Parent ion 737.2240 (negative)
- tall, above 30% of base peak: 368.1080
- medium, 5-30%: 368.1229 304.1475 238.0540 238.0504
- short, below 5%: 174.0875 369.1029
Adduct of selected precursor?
[2M-H]-
Composition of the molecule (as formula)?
C19H19N3O3S
For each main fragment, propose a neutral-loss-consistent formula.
238.0540 C11H12NO3S-
Proposed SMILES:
CC(=O)N1c2ccc(S(=O)(=O)Nc3ccc4[nH]ccc4c3)cc2CC1C
What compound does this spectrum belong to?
1-acetyl-N-(1H-indol-5-yl)-2-methyl-2,3-dihydro-1H-indole-5-sulfonamide
Which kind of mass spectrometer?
Bruker timsTOF Pro 2
Collision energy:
60 eV
CCS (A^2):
264.4
